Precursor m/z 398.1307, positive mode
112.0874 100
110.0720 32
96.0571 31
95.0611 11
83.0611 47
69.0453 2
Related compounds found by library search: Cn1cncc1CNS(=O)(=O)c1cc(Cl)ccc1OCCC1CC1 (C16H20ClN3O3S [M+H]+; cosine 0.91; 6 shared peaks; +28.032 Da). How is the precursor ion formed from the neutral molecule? [M+H]+. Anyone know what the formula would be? C18H24ClN3O3S. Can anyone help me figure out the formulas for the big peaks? 112.0874 C5H10N3+; 110.0720 C5H8N3+; 83.0611 C4H7N2+. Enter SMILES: Cn1cncc1CNS(=O)(=O)c1cc(Cl)ccc1OCC1CCCCC1. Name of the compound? 5-chloro-2-(cyclohexylmethoxy)-N-[(1-methyl-1H-imidazol-5-yl)methyl]benzene-1-sulfonamide. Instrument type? Bruker timsTOF Pro 2. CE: 60 eV. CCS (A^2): 198.0.
